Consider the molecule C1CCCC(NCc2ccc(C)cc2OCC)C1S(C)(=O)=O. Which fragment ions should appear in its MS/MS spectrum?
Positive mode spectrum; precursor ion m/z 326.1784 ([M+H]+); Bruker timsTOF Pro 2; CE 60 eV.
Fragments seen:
strong (>30%): 77.0391 [C6H5+] 79.0546 [C6H7+] 103.0550 [C8H7+] 105.0706 [C8H9+] 121.0657 [C8H9O+]
medium (5-30%): 91.0549 [C7H7+] 93.0706 [C7H9+]
weak (<5%): 121.1024 [C9H13+]
Ion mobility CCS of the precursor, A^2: 175.5
